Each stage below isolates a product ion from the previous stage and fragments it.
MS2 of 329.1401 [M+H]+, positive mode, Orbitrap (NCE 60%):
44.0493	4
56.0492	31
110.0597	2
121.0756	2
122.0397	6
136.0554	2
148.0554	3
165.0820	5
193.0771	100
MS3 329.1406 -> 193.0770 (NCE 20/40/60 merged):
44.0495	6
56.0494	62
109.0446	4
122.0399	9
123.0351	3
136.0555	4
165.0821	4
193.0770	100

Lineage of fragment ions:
C17H18FN4O2+ -(C7H8N2O)-> C10H10FN2O+
Question: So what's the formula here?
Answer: C17H17FN4O2
Question: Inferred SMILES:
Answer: C(=O)(CN1CCN(c2ccc(F)cc2)C1=O)NCc1ccccn1
